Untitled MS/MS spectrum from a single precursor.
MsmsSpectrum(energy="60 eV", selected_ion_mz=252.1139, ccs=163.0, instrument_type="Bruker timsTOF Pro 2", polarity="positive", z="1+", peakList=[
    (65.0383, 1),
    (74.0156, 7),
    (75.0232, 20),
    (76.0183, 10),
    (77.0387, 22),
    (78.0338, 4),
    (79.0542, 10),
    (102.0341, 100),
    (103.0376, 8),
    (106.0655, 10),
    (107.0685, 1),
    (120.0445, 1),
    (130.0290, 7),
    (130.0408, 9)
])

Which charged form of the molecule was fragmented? [M+H]+. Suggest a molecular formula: C15H13N3O. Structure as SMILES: Cc1cccnc1CNC(=O)c1cccc(C#N)c1.
